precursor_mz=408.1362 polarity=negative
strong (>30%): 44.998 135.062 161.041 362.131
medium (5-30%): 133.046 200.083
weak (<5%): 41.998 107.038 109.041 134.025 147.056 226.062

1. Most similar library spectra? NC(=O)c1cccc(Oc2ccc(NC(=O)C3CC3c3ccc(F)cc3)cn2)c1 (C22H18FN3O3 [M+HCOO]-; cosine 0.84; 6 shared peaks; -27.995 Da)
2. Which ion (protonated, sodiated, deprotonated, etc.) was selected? [M+HCOO]-
3. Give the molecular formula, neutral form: C21H18FN3O2
4. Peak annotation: 362.131 C21H17FN3O2-, 200.083 C11H10N3O-, 161.041 C10H6FO-, 135.062 C9H8F-, 133.046 C9H6F-
5. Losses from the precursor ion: CH2O2 (formic acid from the adduct) to 362.131
6. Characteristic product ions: 41.998 = cyanate
7. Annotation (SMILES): Cc1ccnc(Oc2ccc(NC(=O)C3CC3c3ccc(F)cc3)cc2)n1
8. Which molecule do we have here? 2-(4-fluorophenyl)-N-{4-[(4-methylpyrimidin-2-yl)oxy]phenyl}cyclopropane-1-carboxamide
9. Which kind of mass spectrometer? Orbitrap ID-X, MSn scans merged into one pseudo-MS2
10. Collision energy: NCE 15/20/40/60 merged
